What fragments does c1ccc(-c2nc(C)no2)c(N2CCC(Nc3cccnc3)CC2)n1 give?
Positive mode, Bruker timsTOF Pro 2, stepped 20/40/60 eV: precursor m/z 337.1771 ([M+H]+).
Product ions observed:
30-100% | 189.0779 [C9H9N4O+]; 243.1247 [C13H15N4O+]; 337.1773 [C18H21N6O+]
5-30% | 106.0530 [C6H6N2+]; 133.0401; 215.0938 [C11H11N4O+]
0-5% | 83.0239 [C3H3N2O+]; 105.0453 [C6H5N2+]; 119.0246; 131.0246 [C7H3N2O+]; 131.0610 [C8H7N2+]; 132.0560 [C7H6N3+]; 132.0688 [C8H8N2+]; 148.0514 [C7H6N3O+]; 159.0559; 160.0510 [C8H6N3O+]; 160.0999 [C10H12N2+]; 174.0669 [C9H8N3O+]
CCS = 191.0
